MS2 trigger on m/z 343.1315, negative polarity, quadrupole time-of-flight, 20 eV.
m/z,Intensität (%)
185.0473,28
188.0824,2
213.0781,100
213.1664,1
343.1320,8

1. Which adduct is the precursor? [M-H]-
2. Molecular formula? C19H16N6O
3. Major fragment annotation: 213.0781 C11H9N4O-, 185.0473 C9H5N4O-
4. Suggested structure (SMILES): CCn1c(=O)c2ccccc2n2c(CNc3ccc(C#N)cc3)nnc12
5. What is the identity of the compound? 4-[({4-ethyl-5-oxo-4H,5H-[1,2,4]triazolo[4,3-a]quinazolin-1-yl}methyl)amino]benzonitrile
